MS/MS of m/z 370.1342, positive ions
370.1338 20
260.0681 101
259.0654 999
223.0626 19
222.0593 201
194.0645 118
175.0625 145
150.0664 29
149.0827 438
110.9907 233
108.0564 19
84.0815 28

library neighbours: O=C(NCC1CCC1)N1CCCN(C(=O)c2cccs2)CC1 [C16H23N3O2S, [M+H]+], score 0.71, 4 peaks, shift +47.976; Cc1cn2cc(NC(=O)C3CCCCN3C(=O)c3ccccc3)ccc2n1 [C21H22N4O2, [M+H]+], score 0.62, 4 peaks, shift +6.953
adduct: [M+H]+
candidate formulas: C12H25Cl2N7S (0.0 ppm), C11H23ClF3N3O5 (-2.5 ppm), C18H19N5O2S (+2.6 ppm); 94 CHNOPSFCl formulas within 10 ppm
formula: C18H19N5O2S
diagnostic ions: 84.0815 = tetrahydropyridinium (piperidine type)
smiles: c1ccsc1C(=O)N1CCCCC1C(=O)Nc1ccc2nc(C)nn2c1
instrument: Bruker timsTOF Pro 2
collision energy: 40 eV
ccs: 191.1
